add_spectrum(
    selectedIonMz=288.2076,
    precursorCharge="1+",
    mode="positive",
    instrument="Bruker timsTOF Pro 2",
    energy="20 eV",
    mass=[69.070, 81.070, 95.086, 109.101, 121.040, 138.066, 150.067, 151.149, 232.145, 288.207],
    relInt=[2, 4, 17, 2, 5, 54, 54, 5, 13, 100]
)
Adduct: [M+H]+. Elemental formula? C17H25N3O. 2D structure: Cc1ccc(C(=O)N2CC3(CCCCC3)C2C(C)C)nn1. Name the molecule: 2-(6-methylpyridazine-3-carbonyl)-1-(propan-2-yl)-2-azaspiro[3.5]nonane.
